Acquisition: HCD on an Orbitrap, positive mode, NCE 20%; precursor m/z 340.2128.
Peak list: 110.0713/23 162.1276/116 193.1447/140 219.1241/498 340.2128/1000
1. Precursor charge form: [M+H]+
2. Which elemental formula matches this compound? C19H25N5O
3. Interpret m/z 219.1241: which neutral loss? C8H11N
4. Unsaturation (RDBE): 10
5. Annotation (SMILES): Cc1cc(NC(=O)N2CCC(Nc3cc(C)ncn3)CC2)ccc1C
